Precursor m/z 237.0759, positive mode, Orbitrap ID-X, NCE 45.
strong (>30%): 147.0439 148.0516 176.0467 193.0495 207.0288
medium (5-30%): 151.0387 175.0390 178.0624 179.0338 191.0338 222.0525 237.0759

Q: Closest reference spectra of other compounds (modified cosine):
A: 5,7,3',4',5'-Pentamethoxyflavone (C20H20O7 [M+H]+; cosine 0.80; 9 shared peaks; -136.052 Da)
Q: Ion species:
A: [M+H]+
Q: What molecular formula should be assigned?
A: C12H12O5
Q: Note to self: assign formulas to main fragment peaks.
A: 207.0288 C10H7O5+, 193.0495 C10H9O4+, 176.0467 C10H8O3+
Q: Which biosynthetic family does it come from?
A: Shikimates and Phenylpropanoids > Coumarins > Simple coumarins
Q: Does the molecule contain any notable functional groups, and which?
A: methoxy, benzene ring
Q: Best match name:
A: Dimethylfraxetin
Q: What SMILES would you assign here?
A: COc1cc2ccc(=O)oc2c(OC)c1OC
